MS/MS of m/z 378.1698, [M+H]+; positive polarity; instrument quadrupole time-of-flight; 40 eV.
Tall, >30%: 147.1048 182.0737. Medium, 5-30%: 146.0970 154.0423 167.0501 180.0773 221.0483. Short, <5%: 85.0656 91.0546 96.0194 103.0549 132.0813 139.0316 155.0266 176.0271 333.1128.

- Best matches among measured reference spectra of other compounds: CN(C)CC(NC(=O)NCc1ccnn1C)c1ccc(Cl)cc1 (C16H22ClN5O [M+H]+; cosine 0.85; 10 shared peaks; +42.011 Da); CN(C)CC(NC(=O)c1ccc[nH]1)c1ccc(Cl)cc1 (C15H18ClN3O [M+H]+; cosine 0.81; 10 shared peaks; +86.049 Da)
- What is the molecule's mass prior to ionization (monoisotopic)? 377.1619
- Formula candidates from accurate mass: C18H24ClN5O2 (+1.8 ppm), C10H28ClN7O4S (+3.5 ppm), C13H24ClF4N5O (+5.2 ppm), C15H25ClF5N3 (-8.5 ppm); 83 CHNOPSFCl formulas within 10 ppm
- From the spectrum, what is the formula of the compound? C18H24ClN5O2
- IHD? 9
- Translate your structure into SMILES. CN(C)CC(NC(=O)c1cn(C2CCOCC2)nn1)c1ccc(Cl)cc1
